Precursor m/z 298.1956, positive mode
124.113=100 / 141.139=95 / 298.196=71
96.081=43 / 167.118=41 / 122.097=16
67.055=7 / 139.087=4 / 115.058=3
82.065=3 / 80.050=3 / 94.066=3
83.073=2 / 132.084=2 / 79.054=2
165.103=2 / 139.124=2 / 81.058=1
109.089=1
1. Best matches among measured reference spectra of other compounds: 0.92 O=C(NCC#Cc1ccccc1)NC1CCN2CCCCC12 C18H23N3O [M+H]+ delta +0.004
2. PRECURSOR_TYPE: [M+H]+
3. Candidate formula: C15H27N3OS
4. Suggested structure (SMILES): CSC1CCC(NC(=O)NC2CCN3CCCCC23)C1
5. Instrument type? Bruker timsTOF Pro 2
6. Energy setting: stepped 20/40/60 eV
7. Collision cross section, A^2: 177.0
